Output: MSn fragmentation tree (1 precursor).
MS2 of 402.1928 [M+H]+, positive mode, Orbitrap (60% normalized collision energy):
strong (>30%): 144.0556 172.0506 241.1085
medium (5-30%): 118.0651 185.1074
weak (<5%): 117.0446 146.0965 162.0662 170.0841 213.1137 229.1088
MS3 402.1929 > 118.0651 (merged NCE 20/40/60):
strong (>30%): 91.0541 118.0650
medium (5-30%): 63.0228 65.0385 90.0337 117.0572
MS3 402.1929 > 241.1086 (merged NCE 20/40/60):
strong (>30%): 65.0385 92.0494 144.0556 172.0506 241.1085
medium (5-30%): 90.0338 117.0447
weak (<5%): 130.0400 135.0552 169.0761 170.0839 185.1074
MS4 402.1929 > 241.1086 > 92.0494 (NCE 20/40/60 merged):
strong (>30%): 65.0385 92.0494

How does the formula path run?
C23H24N5O2+ -(C15H16N4O2)-> C8H8N+
C23H24N5O2+ -(C10H11NO)-> C13H13N4O+ -(C7H7N3O)-> C6H6N+
Q: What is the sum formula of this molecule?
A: C23H23N5O2
Q: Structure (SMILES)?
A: CCCc1nnc2c(=O)n(CC(=O)N3CCCc4ccccc43)c3ccccc3n12
